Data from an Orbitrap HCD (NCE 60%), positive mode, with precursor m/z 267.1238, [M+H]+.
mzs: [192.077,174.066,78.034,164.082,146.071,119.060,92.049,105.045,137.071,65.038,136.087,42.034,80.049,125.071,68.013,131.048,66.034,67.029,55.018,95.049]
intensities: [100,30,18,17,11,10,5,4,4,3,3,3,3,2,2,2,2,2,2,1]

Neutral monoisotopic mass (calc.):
266.1168
Predicted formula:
C15H14N4O
What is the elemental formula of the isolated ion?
C15H15N4O+
Precursor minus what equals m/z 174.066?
C6H7N
How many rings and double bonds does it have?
11
Annotated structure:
O=C(Nc1ccccc1)c1cnn2c(C)cc(C)nc12
